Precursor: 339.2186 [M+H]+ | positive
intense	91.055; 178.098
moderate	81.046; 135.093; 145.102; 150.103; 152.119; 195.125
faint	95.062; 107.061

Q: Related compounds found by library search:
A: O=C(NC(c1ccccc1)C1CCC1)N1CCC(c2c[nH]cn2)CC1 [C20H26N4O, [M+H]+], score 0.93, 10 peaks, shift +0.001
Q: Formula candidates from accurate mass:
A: C20H26N4O (+2.0 ppm), C12H30N6O3S (+3.9 ppm), C13H31N4O4P (+9.0 ppm); 25 CHNOPSFCl formulas within 10 ppm
Q: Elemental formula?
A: C20H26N4O
Q: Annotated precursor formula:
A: C20H27N4O+
Q: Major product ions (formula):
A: 195.125 C9H15N4O+; 178.098 C9H12N3O+; 152.119 C8H14N3+; 135.093 C8H11N2+; 91.055 C7H7+
Q: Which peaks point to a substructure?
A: 91.055 = benzyl/tropylium
Q: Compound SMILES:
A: O=C(NC(c1ccccc1)C1CCC1)N1CCC(c2ccn[nH]2)CC1
Q: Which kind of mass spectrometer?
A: Bruker timsTOF Pro 2
Q: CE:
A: 20/40/60 eV combined
Q: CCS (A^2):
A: 180.2
